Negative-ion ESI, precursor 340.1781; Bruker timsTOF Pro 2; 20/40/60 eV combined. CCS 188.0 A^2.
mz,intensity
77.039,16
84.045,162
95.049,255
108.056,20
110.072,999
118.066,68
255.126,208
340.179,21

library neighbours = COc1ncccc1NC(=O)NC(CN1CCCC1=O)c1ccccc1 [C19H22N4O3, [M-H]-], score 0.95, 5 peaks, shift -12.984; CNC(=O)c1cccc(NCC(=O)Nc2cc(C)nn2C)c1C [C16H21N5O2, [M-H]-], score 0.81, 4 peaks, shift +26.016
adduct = [M-H]-
formula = C18H23N5O2
fragments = 255.126 C14H15N4O-; 110.072 C5H8N3-; 95.049 C6H7O-
name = 3-(1,3-dimethyl-1H-pyrazol-5-yl)-1-[2-(2-oxopyrrolidin-1-yl)-1-phenylethyl]urea
smiles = Cc1cc(NC(=O)NC(CN2CCCC2=O)c2ccccc2)n(C)n1
